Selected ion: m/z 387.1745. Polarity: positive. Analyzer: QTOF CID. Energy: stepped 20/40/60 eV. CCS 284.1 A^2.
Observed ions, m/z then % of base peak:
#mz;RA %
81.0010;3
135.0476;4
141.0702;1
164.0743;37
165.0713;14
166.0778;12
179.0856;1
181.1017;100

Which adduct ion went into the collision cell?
[M+H]+
Neutral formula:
C21H26N2O3S
SMILES:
Cc1cc(CNC(=O)N2CCS(=O)(=O)CC(C)C2)ccc1-c1ccccc1
